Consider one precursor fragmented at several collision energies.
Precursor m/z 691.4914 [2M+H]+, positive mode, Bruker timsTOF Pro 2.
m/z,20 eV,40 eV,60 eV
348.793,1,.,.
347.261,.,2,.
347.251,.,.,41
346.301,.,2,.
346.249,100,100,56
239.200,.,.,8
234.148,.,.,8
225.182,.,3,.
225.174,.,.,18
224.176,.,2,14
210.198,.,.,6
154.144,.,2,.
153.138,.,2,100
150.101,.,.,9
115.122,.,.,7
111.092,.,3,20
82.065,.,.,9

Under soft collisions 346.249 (C20H32N3O2+) leads; under hard collisions 153.138 (C9H17N2+) leads.
Question: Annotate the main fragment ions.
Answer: 346.249 C20H32N3O2+; 224.176 C12H22N3O+; 153.138 C9H17N2+; 111.092 C6H11N2+
Question: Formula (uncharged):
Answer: C20H31N3O2
Question: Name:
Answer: 1-[3-(4-ethylpiperazin-1-yl)azetidin-1-yl]-2-(2-methylphenoxy)butan-1-one
Question: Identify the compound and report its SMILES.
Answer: N1(CC)CCN(C2CN(C(=O)C(CC)Oc3ccccc3C)C2)CC1
